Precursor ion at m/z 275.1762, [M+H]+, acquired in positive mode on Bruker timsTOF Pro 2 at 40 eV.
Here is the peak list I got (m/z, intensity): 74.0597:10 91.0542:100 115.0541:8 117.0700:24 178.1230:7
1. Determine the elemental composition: C16H22N2O2
2. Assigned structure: C=CC(C)NC(=O)N1CCOC(Cc2ccccc2)C1
